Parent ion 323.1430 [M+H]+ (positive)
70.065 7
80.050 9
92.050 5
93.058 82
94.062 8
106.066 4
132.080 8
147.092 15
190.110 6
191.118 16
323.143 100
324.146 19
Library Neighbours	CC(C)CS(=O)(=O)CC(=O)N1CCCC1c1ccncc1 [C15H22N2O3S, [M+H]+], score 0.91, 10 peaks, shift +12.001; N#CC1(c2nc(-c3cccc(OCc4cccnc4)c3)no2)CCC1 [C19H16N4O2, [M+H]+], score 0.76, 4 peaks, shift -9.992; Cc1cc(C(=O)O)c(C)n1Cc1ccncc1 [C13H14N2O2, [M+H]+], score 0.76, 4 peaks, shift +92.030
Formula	C16H22N2O3S
Fragments	191.118 C11H15N2O+, 190.110 C11H14N2O+, 147.092 C9H11N2+, 132.080 C9H10N+, 93.058 C6H7N+, 92.050 C6H6N+, 80.050 C5H6N+, 70.065 C4H8N+
Rdbe	7
Smiles	O=C(CS(=O)(=O)C1CCCC1)N1CCCC1c1ccncc1
Instrument	Bruker timsTOF Pro 2
Collision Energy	20/40/60 eV combined
Ccs	176.2
